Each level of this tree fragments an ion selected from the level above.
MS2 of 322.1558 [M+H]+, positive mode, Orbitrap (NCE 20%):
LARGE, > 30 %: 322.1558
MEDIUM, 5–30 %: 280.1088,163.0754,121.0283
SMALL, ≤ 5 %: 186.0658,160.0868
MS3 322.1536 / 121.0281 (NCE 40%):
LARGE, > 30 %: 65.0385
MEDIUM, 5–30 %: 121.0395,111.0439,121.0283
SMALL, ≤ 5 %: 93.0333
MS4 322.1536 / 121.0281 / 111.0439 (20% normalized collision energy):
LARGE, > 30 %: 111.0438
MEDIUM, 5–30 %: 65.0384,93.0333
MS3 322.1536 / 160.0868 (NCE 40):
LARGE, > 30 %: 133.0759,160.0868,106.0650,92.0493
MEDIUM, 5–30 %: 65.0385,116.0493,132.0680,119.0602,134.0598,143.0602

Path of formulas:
C19H20N3O2+, minus C12H15N3 gives C7H5O2+
C19H20N3O2+, minus C10H10O2 gives C9H10N3+
Determine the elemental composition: C19H19N3O2
Which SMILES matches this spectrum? n1ccc(-c2cccc(NC(=O)c3ccc(OC(C)C)cc3)c2)[nH]1
